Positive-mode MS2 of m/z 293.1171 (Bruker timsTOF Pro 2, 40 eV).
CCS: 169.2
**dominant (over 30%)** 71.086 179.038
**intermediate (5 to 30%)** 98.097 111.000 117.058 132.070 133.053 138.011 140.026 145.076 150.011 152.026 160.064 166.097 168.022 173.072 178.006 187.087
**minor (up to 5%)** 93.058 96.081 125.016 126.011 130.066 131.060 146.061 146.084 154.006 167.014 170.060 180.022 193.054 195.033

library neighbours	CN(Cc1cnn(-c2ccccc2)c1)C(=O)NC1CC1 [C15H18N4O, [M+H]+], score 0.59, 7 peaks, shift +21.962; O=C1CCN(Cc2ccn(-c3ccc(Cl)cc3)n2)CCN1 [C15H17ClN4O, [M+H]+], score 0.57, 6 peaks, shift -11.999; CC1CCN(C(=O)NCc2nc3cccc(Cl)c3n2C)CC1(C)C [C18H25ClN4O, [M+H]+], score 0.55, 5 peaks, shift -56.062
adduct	[M+H]+
formula	C14H17ClN4O
fragments	166.097 C8H12N3O+; 138.011 C7H5ClN+; 126.011 C6H5ClN+; 111.000 C6H4Cl+; 71.086 C5H11+
name	N-(2-chlorophenyl)-1-(3-methylbutyl)-1H-1,2,3-triazole-4-carboxamide
smiles	CC(C)CCn1cc(C(=O)Nc2ccccc2Cl)nn1
